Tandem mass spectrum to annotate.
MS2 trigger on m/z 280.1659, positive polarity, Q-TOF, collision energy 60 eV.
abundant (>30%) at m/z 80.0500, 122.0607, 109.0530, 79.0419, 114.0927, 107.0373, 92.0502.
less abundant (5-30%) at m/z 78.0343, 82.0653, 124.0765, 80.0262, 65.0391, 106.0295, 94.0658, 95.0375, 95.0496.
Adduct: [M+H]+
Neutral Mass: 279.1583
Precursor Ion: C14H22N3O3+
Fragments: 122.0607 C7H8NO+; 114.0927 C6H12NO+; 109.0530 C6H7NO+; 80.0500 C5H6N+; 79.0419 C5H5N+
Formula: C14H21N3O3
Rdbe: 6
Groups: amide, methoxy, tertiary amine, pyridine, pyrrolidine
Smiles: COCC1(C(N)=O)CCCN1Cc1cncc(OC)c1
